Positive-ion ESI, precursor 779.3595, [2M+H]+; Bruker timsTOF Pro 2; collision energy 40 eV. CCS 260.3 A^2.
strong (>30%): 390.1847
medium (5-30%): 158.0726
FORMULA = C21H20FN7
PRECURSOR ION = C42H41F2N14+
FRAGMENTS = 390.1847 C21H21FN7+, 158.0726 C9H8N3+
SMILES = Fc1ccc(-c2nnc3n2CC(NCc2ccc(-n4cncn4)cc2)CC3)cc1
